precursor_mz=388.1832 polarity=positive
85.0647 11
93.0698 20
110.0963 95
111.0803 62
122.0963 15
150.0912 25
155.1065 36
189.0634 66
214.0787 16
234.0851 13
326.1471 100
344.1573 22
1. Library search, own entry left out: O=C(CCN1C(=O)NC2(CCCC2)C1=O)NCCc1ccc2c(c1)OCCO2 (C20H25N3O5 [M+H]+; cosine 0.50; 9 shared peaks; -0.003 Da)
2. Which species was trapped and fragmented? [M+H]+
3. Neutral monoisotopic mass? 387.1770
4. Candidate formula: C18H24F3N3O3
5. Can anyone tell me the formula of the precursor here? C18H25F3N3O3+
6. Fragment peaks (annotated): 344.1573 C16H21F3N3O2+; 326.1471 C16H19F3N3O+; 189.0634 C8H8F3N2+; 155.1065 C9H15O2+; 150.0912 C9H12NO+; 111.0803 C7H11O+; 110.0963 C7H12N+; 93.0698 C7H9+
7. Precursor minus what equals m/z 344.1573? C2H4O
8. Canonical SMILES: C1CCC(C2(C)OCCO2)CN1C(=O)Cn1nc(C(F)(F)F)c2c1CCC2
9. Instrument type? Orbitrap ID-X
10. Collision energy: NCE 30
